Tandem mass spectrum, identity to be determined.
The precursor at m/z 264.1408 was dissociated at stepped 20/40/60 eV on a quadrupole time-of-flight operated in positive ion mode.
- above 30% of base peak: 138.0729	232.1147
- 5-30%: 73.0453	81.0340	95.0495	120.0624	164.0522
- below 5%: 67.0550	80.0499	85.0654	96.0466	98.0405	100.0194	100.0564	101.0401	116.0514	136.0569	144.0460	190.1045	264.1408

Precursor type [M+H]+; M(neutral) = 264.1408 - 1.0073 = 263.1335 Da.
Neutral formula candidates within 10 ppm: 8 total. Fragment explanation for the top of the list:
C12H19F2NO3 +0.8 ppm, 100%
C15H21NOS -3.3 ppm, 71%
C15H18FNO2 +5.2 ppm, 93%
C18H17NO +9.5 ppm, 61%
Checked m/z 120.0624 again - fits C5H8F2N+ under C12H19F2NO3, nothing fits under C15H18FNO2.
Fragments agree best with C12H19F2NO3, which has 3 rings plus double bonds and a +0.8 ppm error.
Which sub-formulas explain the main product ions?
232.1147 C11H16F2NO2+, loss of methanol (CH4O)
164.0522 C6H8F2NO2+, loss of C6H12O
138.0729 C5H10F2NO+, loss of C7H10O2
120.0624 C5H8F2N+, loss of C7H12O3
100.0564 C5H7FN+, loss of C7H13FO3
95.0495 C6H7O+, loss of C6H13F2NO2
81.0340 C5H5O+, loss of C7H15F2NO2
80.0499 C5H6N+, loss of C7H14F2O3
73.0453 C4H6F+, loss of C8H14FNO3
These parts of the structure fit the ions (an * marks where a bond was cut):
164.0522 *C(=O)N1CC(F)(F)CC1CO
138.0729 *N1CC(F)(F)CC1CO
120.0624 *CC1CC(F)(F)CN1*
95.0495 *C(=O)CC1(*)CCC1
Hence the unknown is COC1(CC(=O)N2CC(F)(F)CC2CO)CCC1, corresponding to C12H19F2NO3.
